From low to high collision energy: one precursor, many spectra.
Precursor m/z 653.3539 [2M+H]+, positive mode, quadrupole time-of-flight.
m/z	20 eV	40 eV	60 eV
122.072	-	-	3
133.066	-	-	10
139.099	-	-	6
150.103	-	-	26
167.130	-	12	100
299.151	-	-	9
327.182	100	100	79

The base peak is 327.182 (C18H23N4O2+) when the collision energy is low and 167.130 (C8H15N4+) when it is high.
1. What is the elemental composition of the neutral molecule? C18H22N4O2
2. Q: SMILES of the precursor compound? C(NC(=O)Cc1ccc2c(c1)CCO2)c1nnc(C2CCC2)n1C
